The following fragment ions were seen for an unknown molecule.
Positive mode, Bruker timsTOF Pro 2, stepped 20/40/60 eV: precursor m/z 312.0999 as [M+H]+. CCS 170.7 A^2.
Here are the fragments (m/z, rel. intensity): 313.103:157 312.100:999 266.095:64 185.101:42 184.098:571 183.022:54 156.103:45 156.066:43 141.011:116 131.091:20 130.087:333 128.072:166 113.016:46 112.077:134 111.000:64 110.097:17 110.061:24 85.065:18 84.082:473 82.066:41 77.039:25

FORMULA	C15H18ClNO4
NAME	1-[3-(2-chlorophenoxy)propanoyl]-3-methylpyrrolidine-3-carboxylic acid
SMILES	CC1(C(=O)O)CCN(C(=O)CCOc2ccccc2Cl)C1
